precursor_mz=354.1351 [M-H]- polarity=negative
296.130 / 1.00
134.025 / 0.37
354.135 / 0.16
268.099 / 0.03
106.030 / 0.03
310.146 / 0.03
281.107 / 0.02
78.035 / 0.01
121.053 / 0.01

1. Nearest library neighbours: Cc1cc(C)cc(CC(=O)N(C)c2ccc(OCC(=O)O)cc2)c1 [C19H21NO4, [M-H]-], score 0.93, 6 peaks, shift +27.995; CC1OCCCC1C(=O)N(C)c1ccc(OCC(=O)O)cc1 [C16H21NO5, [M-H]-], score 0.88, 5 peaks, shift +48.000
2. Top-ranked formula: C20H21NO5
3. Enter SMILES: CN(C(=O)Cc1ccc2c(c1)CCCO2)c1ccc(OCC(=O)O)cc1
4. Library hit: 2-{4-[2-(3,4-dihydro-2H-1-benzopyran-6-yl)-N-methylacetamido]phenoxy}acetic acid
5. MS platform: Bruker timsTOF Pro 2
6. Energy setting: stepped 20/40/60 eV
7. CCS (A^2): 180.9
